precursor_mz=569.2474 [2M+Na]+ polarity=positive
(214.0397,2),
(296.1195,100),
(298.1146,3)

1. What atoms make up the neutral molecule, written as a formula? C15H19N3S
2. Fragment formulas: 296.1195 C15H19N3NaS+
3. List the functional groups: thioether; benzene ring
4. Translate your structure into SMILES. Cc1ccccc1-n1cnnc1SCC1(C)CCC1
5. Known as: 3-{[(1-methylcyclobutyl)methyl]sulfanyl}-4-(2-methylphenyl)-4H-1,2,4-triazole
6. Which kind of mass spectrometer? Bruker timsTOF Pro 2
7. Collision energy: stepped 20/40/60 eV
8. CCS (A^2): 250.3
